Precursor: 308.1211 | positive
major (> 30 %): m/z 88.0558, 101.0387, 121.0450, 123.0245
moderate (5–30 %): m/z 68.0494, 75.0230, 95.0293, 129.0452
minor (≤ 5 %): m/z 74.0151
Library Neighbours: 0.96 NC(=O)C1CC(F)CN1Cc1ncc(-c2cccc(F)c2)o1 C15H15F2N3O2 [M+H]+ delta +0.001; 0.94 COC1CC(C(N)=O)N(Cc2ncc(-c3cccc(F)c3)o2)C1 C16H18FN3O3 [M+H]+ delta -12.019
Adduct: [M+H]+
Candidate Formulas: C15H15F2N3O2 (+1.9 ppm), C8H20F3N5S2 (+8.5 ppm), C10H13F4N7 (-9.9 ppm); 39 CHNOPSFCl formulas within 10 ppm
Formula: C15H15F2N3O2
Fragments: 95.0293 C6H4F+; 88.0558 C4H7FN+; 75.0230 C6H3+
Smiles: NC(=O)C1CC(F)CN1Cc1ncc(-c2ccccc2F)o1
Instrument: Bruker timsTOF Pro 2
Collision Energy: 60 eV
Ccs: 168.2
